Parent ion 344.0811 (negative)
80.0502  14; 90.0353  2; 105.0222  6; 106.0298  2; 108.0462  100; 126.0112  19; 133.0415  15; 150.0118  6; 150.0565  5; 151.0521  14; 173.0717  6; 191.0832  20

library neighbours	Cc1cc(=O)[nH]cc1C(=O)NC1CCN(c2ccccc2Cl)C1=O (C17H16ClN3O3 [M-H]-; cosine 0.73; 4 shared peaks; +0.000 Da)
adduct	[M-H]-
formula	C17H16ClN3O3
smiles	Cn1ccc(C(=O)NC2CC(=O)N(c3ccccc3Cl)C2)cc1=O
instrument	Bruker timsTOF Pro 2
collision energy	40 eV
ccs	186.9
